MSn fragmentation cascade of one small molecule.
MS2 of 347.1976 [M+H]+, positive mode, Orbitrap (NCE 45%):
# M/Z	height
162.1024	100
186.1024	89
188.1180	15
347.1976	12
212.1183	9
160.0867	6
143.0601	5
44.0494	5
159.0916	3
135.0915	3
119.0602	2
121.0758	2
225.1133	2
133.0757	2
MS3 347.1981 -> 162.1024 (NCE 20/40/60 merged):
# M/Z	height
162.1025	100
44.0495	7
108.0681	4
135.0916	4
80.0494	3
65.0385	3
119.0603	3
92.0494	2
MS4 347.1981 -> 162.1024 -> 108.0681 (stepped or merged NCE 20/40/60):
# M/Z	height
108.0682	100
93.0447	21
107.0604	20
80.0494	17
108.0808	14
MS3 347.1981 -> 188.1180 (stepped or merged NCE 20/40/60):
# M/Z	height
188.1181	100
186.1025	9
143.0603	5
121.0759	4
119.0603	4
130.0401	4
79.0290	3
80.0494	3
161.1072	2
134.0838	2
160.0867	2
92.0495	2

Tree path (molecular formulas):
C20H23N6+ -(C11H11N3)-> C9H12N3+ -(C3H4N)-> C6H8N2+
C20H23N6+ -(C9H9N3)-> C11H14N3+
{"formula": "C20H22N6", "smiles": "Cc1nc2ccccc2nc1N1CCN(c2ccc(C3CC3)nn2)CC1"}
